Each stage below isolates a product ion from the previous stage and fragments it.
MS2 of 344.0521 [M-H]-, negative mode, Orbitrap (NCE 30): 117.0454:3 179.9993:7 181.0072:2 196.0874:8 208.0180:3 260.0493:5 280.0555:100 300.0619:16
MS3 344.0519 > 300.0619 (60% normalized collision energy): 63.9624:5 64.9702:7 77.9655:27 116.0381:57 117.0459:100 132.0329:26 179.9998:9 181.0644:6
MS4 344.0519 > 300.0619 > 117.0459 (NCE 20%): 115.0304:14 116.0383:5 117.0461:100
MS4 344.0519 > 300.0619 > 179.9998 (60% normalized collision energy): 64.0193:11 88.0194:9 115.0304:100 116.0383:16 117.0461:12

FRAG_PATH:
C13H12F2N3O4S- -(CO2)-> C12H12F2N3O2S- -(C5H7F2NO2S)-> C7H5N2-
C13H12F2N3O4S- -(CO2)-> C12H12F2N3O2S- -(C5H8F2N)-> C7H4N2O2S-
What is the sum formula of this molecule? C13H13F2N3O4S
Please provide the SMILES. FC1(F)CCN(S(=O)(=O)c2c[nH]c3ncccc23)CC1C(=O)O
